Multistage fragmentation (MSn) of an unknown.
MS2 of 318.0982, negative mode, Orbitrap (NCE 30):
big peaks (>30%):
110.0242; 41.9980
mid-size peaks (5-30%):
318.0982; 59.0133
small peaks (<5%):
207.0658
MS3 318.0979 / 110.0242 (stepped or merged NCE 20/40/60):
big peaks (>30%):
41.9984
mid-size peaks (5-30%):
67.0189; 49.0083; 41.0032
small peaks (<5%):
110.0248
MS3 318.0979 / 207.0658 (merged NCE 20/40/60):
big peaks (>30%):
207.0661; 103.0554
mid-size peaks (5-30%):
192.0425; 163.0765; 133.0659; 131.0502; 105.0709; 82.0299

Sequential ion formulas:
C16H16NO6-, minus C11H12O4 gives C5H4NO2-
C16H16NO6-, minus C5H5NO2 gives C11H11O4-
Question: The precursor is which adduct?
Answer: [M-H]-
Question: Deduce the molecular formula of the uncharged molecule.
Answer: C16H17NO6
Question: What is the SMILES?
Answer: O(C)c1cc(C(CC(=O)O)NC(=O)c2ccco2)ccc1OC
